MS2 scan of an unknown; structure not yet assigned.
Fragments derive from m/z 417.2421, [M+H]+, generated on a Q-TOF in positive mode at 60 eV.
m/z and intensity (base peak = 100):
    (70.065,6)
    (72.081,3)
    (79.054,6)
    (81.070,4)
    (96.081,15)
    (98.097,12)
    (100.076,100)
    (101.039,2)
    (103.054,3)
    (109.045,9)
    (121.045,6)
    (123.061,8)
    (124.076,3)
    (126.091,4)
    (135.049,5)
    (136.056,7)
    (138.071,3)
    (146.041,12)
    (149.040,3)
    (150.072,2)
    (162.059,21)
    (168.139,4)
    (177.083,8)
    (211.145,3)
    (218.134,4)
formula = C21H29FN6O2
smiles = Cc1nnnn1C(Cc1ccc(F)cc1)C(=O)N1CCC(CN2CCOCC2)CC1
